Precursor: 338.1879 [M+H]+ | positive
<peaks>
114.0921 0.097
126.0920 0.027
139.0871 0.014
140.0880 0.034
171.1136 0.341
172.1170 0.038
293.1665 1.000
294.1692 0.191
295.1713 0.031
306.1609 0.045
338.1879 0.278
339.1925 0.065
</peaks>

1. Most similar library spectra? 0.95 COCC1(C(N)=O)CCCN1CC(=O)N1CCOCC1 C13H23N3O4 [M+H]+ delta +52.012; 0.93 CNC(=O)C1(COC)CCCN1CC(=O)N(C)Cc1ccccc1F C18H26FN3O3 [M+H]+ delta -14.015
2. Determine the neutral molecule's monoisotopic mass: 337.1802
3. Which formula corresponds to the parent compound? C17H24FN3O3
4. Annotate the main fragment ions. 306.1609 C16H21FN3O2+; 293.1665 C16H22FN2O2+; 171.1136 C8H15N2O2+; 140.0880 C8H11FN+; 114.0921 C6H12NO+
5. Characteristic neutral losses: CH4O (methanol) to 306.1609; CH3NO (formamide (or NH3 + CO)) to 293.1665
6. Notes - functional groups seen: amide; methoxy; tertiary amine; benzene ring; pyrrolidine; aryl fluoride
7. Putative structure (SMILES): COCC1(C(N)=O)CCCN1CC(=O)N(C)Cc1ccccc1F
8. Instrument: Bruker timsTOF Pro 2
9. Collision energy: 20 eV
10. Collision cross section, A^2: 176.9
